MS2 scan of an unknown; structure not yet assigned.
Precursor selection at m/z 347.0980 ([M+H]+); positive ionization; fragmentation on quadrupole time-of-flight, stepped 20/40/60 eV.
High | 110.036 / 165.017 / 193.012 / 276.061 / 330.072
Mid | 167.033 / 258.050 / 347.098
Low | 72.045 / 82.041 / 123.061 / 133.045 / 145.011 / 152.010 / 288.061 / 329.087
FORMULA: C16H15FN4O2S
SMILES: Cc1c(C(=O)Nc2ccn(CCC(N)=O)n2)sc2cc(F)ccc12
